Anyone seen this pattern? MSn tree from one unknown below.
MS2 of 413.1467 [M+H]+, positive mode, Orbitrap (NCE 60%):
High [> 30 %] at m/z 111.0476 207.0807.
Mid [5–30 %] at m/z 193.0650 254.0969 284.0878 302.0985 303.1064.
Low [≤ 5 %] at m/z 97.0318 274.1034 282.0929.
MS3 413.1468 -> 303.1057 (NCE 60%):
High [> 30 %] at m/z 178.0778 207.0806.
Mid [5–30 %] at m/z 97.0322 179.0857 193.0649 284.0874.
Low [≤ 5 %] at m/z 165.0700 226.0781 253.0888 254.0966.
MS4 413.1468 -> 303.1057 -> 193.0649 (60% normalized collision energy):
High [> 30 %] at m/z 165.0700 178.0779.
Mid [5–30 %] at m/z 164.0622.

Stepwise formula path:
C26H19F2N2O+ -(C6H5FN)-> C20H14FNO+ -(C6H5FN)-> C14H9O+
Top-ranked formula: C26H18F2N2O. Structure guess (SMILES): O=C1c2ccccc2C(Cc2ccnc(F)c2)(Cc2ccnc(F)c2)c2ccccc21.
